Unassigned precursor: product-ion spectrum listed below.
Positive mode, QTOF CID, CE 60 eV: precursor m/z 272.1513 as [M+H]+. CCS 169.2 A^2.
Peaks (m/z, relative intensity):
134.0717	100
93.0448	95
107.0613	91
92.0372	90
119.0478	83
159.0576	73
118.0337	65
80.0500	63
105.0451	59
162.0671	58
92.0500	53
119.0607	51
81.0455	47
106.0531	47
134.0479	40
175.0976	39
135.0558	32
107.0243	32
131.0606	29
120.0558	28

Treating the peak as [M+H]+ leaves a neutral of 272.1513 - 1.0073 = 271.1440 Da.
Formula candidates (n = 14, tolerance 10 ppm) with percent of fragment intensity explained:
C11H18FN5O2 -1.6 ppm, 84%
C14H17N5O +2.6 ppm, 94%
C12H22N3O2P -3.5 ppm, 84%
C13H22ClN3O -4.1 ppm, 51%
C11H21N5OS -9.8 ppm, 89%
Best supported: C14H17N5O, mass error +2.6 ppm, RDBE 9.
So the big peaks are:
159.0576 C9H7N2O+, loss of C5H11N3
134.0717 C7H8N3+, loss of C7H10N2O
107.0613 C6H7N2+, loss of C8H11N3O
93.0448 C5H5N2+, loss of C9H13N3O
92.0372 C5H4N2+, loss of C9H14N3O
Substructures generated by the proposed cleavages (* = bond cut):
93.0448 *c1c(C)nn(C)c1*
92.0372 *c1c(C)nn(C)c1*
Confirmed: CC#CCNC(=O)c1c(C)nn(C)c1-n1ccnc1C (C14H17N5O).
